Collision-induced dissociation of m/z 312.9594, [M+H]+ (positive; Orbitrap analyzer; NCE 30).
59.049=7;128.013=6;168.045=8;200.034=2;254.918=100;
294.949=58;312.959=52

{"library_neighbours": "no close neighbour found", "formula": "C8H10ClIN2O", "smiles": "CC(CO)Nc1cc(I)c(Cl)cn1"}
